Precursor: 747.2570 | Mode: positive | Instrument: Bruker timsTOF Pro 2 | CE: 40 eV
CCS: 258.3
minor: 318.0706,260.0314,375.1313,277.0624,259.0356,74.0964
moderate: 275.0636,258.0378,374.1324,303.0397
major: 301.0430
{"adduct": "[2M+H]+", "neutral_mass": "373.1242", "formula": "C14H23N5O3S2", "precursor_ion": "C28H47N10O6S4+", "rdbe": "6", "smiles": "CC(Sc1nnc(N2CCOCC2)s1)C(=O)NC(=O)NC(C)(C)C"}
